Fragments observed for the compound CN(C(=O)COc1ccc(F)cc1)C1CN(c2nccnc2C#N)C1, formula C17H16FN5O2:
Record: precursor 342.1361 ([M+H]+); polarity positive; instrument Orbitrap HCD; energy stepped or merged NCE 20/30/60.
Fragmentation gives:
strong (>30%): 98.0596 342.1358
medium (5-30%): 70.0648 111.0675 147.0662 159.0663 190.1086 231.1117
weak (<5%): 42.0337 56.0493 69.0569 112.0753 125.0391 132.0551 145.0504 158.0584 188.0928 189.1006
